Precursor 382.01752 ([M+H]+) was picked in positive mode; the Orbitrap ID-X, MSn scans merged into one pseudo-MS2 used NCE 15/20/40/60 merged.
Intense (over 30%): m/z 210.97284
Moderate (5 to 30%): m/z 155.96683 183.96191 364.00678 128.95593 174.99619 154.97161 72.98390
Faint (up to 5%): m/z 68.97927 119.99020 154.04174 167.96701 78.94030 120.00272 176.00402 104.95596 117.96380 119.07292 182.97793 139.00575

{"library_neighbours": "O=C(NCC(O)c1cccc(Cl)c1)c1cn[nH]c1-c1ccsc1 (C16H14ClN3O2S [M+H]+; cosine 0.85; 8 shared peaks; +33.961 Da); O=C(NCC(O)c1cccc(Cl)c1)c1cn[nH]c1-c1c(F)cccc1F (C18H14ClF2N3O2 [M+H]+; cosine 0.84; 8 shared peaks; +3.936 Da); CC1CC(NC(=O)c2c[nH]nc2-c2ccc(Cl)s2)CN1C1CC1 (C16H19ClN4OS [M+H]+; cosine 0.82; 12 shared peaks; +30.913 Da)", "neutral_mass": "381.0106", "candidate_formulas": "C14H6ClF6N3O (-0.3 ppm), C16H13Cl2N3O2S (-0.8 ppm), C16H10Cl2F5N (-2.1 ppm), C11H13Cl2F4N3OS (+2.6 ppm), C10H7F3N5O6P (+4.3 ppm); 85 CHNOPSFCl formulas within 5 ppm", "formula": "C16H13Cl2N3O2S", "fragments": "364.00678 C16H12Cl2N3OS+; 210.97284 C8H4ClN2OS+; 174.99619 C8H3N2OS+; 167.96701 C7H3ClNS+; 154.04174 C8H9ClN+", "neutral_losses": "H2O (water) to 364.00678", "smiles": "O=C(NCC(O)c1cccc(Cl)c1)c1cn[nH]c1-c1ccc(Cl)s1"}
